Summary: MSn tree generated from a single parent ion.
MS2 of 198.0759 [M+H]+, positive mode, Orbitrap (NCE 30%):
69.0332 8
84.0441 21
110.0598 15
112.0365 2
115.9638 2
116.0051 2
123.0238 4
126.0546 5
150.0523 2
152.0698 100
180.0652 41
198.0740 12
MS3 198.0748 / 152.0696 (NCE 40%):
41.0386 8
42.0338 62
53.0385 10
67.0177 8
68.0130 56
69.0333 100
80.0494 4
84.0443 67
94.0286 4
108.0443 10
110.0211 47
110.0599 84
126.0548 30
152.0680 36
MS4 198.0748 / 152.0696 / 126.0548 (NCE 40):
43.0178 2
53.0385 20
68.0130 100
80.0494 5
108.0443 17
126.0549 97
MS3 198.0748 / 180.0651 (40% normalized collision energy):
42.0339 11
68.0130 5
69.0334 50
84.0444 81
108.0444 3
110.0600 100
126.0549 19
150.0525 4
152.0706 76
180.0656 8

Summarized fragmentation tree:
C9H12NO4+, minus CH2O2 gives C8H10NO2+, minus C2H2 gives C6H8NO2+
C9H12NO4+, minus H2O gives C9H10NO3+
Neutral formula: C9H11NO4
Classification: Carboxylic acids and derivatives
Predicted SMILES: Cc1cc(O)cc(=O)n1C(C)C(=O)O
